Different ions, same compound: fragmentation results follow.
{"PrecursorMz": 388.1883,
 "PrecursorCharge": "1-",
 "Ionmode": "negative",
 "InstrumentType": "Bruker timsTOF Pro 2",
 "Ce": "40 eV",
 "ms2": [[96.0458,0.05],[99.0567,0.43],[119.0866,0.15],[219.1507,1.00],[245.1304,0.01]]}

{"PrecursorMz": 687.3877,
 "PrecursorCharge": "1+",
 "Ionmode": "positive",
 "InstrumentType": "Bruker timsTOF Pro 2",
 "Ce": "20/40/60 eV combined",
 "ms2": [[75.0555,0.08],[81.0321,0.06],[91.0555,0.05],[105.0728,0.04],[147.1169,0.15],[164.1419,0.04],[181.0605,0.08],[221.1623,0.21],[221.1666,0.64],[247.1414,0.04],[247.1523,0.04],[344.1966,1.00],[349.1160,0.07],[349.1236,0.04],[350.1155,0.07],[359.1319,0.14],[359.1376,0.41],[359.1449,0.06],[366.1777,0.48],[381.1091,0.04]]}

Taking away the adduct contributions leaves 343.1901 from 388.1883 as [M+HCOO]-, 343.1902 from 687.3877 as [2M+H]+.
Molecular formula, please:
C19H25N3O3
For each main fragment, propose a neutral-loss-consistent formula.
from the [M+HCOO]- precursor, 219.1507 C13H19N2O-; 119.0866 C9H11-; 99.0567 C4H7N2O-; 96.0458 C5H6NO-
Structure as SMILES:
N(CC(=O)NC(C)C(C)(C)c1ccccc1)C(=O)NCc1ccco1
What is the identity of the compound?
2-({[(furan-2-yl)methyl]carbamoyl}amino)-N-(3-methyl-3-phenylbutan-2-yl)acetamide
